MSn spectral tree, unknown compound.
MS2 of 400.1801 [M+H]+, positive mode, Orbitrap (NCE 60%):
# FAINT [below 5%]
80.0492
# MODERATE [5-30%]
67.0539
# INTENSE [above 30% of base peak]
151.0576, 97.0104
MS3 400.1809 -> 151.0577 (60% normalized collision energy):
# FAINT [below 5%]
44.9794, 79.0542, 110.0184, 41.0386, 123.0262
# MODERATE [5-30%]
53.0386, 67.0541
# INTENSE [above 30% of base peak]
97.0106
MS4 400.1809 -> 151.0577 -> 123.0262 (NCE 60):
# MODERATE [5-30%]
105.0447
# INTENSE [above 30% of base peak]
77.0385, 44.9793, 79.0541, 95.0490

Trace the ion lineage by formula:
C20H26N5O2S+ -(C11H15N5O2)-> C9H11S+ -(C2H4)-> C7H7S+
Which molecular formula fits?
C20H25N5O2S
Give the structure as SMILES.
O=C1CCCN1Cc1cn(C2CN(C(=O)C3(c4cccs4)CCCC3)C2)nn1
